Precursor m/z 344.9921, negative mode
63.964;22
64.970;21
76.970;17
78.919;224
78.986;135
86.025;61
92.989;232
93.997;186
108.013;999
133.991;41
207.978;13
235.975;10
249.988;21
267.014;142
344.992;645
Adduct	[M-H]-
Neutral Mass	345.9987
Formula	C12H15BrN2O3S
Groups	amide; sulfonamide; benzene ring; aryl bromide
Smiles	CNS(=O)(=O)CC(=O)N1CCc2c(Br)cccc2C1
Name	2-(5-bromo-1,2,3,4-tetrahydroisoquinolin-2-yl)-N-methyl-2-oxoethane-1-sulfonamide
Instrument	Bruker timsTOF Pro 2
Collision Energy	20/40/60 eV combined
Ccs	169.1
